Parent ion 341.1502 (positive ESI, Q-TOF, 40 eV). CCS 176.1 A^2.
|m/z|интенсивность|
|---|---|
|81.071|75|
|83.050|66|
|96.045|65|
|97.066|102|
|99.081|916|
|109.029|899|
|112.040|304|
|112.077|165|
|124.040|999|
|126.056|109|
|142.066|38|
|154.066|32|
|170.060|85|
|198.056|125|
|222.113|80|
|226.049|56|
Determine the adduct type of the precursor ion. [M+H]+
Which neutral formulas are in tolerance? C10H22FN6O4P (+1.5 ppm), C19H20N2O4 (+1.8 ppm), C12H17FN8O3 (+6.3 ppm), C14H18F2N6O2 (-8.8 ppm), C15H16N8O2 (+9.7 ppm); 60 CHNOPSFCl formulas within 10 ppm
What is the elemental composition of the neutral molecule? C19H20N2O4
Key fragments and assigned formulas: 124.040 C6H6NO2+; 112.077 C6H10NO+; 112.040 C5H6NO2+; 109.029 C6H5O2+; 99.081 C6H11O+
Groups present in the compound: amide; nitrile; benzene ring; furan
Give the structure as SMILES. CC(NC(=O)c1occc1COc1cccc(C#N)c1)C1CCCO1
